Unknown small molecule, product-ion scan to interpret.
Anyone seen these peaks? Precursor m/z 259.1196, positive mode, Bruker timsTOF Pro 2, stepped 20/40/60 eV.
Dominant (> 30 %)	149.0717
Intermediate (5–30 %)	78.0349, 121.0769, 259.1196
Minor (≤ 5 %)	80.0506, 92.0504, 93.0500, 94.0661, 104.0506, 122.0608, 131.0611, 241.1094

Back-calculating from [M+H]+, 259.1196 - 1.0073 yields a neutral mass of 258.1123 Da.
Mass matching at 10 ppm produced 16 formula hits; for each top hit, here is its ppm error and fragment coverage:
C10H15FN4O3 -1.9 ppm, 97%
C13H14N4O2 +2.5 ppm, 98%
C11H19N2O3P -3.9 ppm, 97%
Consensus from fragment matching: C13H14N4O2 (+2.5 ppm error, RDBE 9).
Interpretation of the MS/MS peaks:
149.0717 C8H9N2O+, loss of C5H6N2O
121.0769 C7H9N2+, loss of C6H6N2O2
92.0504 C6H6N+, loss of C7H9N3O2
80.0506 C5H6N+, loss of C8H9N3O2
78.0349 C5H4N+, loss of C8H11N3O2
Result: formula C13H14N4O2, SMILES CN(C)c1ncccc1C(=O)Nc1ncccc1O
Some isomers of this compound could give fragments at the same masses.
